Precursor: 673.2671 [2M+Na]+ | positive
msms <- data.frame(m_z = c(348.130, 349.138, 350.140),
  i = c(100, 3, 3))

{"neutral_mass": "325.1402", "formula": "C16H18F3N3O", "rdbe": "8", "instrument": "Bruker timsTOF Pro 2", "collision_energy": "20 eV"}
